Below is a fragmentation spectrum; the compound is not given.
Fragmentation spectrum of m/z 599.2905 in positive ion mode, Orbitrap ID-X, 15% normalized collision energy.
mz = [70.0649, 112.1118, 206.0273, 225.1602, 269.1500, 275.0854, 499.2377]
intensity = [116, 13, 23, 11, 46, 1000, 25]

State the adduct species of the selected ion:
[M+H]+
Top-ranked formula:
C31H42N4O6S
Structure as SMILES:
C(=O)(OC(C)(C)C)N(C)C(C)C(=O)NC(C(=O)N1CCCC1c1nc(C(=O)c2cccc(O)c2)cs1)C1CCCCC1
Annotated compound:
cIAP1 ligand 1
